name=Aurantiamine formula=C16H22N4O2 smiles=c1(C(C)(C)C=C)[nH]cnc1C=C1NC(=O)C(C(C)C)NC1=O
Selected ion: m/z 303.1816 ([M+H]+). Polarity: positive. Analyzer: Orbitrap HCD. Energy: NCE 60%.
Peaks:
159.0917(100) [C10H11N2+]
149.1074(98)
176.1185(92) [C10H14N3+]
147.0918(90) [C9H11N2+]
134.0713(71)
161.0948(68) [C9H11N3+]
108.0556(58) [C5H6N3+]
245.1036(42) [C12H13N4O2+]
160.0870(33) [C9H10N3+]
133.0761(33) [C8H9N2+]
122.0965(32)
135.0917(23) [C8H11N2+]
132.0808(20)
81.0446(17) [C4H5N2+]
108.0807(15) [C7H10N+]
69.0698(15) [C5H9+]
120.0557(14) [C6H6N3+]
217.0720(14) [C10H9N4O2+]
145.0761(14) [C9H9N2+]
107.0603(13) [C6H7N2+]
